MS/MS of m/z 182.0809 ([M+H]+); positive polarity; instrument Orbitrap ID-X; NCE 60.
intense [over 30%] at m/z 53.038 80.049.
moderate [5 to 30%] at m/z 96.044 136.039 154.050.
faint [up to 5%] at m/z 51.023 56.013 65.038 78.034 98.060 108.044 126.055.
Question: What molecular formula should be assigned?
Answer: C9H11NO3
Question: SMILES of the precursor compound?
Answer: CCOc1nccc(C)c1C(=O)O
